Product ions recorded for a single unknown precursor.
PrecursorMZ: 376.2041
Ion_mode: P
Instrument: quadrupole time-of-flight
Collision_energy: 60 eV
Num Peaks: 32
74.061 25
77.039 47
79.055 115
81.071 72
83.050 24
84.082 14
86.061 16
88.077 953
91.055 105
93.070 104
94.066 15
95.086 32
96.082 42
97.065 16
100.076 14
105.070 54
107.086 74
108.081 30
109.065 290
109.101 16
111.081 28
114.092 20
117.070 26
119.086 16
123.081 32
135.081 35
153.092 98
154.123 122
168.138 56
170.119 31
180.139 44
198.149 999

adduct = [M+H]+
formula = C20H26FN3O3
smiles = Cc1cc(-c2noc(CN3CC4(CCOCC4)CCC3CO)n2)ccc1F
